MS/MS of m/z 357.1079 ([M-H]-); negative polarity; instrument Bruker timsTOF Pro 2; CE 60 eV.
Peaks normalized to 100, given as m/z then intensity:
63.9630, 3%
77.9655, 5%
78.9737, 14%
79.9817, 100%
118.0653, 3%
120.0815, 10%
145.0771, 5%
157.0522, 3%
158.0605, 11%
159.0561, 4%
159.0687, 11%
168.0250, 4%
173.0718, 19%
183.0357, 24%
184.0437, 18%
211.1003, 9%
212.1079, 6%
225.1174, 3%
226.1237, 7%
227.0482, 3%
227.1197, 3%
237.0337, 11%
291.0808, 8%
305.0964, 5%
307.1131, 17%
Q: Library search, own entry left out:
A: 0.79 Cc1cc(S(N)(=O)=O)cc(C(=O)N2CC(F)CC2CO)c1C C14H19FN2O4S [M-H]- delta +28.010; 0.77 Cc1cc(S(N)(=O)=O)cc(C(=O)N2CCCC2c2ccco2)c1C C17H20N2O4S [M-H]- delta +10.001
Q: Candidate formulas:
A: C16H20F2N2O3S (-3.1 ppm), C13H24ClFN2O4S (+6.3 ppm), C9H23ClN8OS2 (+7.5 ppm); 99 CHNOPSFCl formulas within 10 ppm
Q: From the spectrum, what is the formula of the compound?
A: C16H20F2N2O3S
Q: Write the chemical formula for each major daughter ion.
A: 307.1131 C15H19N2O3S-, 184.0437 C8H10NO2S-, 79.9817 H2NO2S-
Q: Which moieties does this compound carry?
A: amide; sulfonamide; benzene ring; piperidine
Q: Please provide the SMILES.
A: CC12CCN(C(=O)c3cc(S(N)(=O)=O)cc(C)c3C)CC1C2(F)F
